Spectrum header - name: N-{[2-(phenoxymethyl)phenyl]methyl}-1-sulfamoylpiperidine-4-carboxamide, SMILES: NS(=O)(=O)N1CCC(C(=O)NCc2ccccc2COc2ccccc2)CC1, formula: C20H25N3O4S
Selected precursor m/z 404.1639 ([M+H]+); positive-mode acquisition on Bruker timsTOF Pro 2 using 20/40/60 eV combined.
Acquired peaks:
82.0653:263[C5H8N+] 84.0809:278[C5H10N+] 91.0545:55[C7H7+] 93.0700:105[C7H9+] 105.0703:183[C8H9+] 109.0071:73 112.0761:143[C6H10NO+] 118.0655:63[C8H8N+] 120.0813:675[C8H10N+] 121.0651:45[C8H9O+] 163.0545:433[C13H7+] 179.0863:90[C14H11+] 191.0493:214 197.0966:209[C14H13O+] 208.0755:70 231.1497:69[C14H19N2O+] 265.1006:54[C13H17N2O2S+] 293.0957:224[C14H17N2O3S+] 310.1221:999[C14H20N3O3S+] 312.1196:72
CCS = 194.1
